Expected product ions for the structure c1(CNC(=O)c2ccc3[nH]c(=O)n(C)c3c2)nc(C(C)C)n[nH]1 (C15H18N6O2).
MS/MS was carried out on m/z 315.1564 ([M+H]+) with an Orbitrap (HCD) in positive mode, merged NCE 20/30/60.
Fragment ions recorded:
92.049 : 3 | 119.060 : 14 | 147.055 : 18 | 165.066 : 33 | 175.050 : 100 | 315.157 : 6
